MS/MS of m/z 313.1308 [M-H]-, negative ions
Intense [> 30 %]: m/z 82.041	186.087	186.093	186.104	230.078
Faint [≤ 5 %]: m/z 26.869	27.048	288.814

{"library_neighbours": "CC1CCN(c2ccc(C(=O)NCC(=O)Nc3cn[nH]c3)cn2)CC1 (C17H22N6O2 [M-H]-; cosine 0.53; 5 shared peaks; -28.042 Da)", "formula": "C16H18N4O3", "fragments": "186.093 C12H12NO-, 82.041 C3H4N3-", "name": "8-{[(1-methyl-1H-1,2,3-triazol-5-yl)formamido]methyl}-5,6,7,8-tetrahydronaphthalene-2-carboxylic acid", "smiles": "Cn1nncc1C(=O)NCC1CCCc2ccc(C(=O)O)cc21", "instrument": "Bruker timsTOF Pro 2", "collision_energy": "40 eV", "ccs": "194.4"}
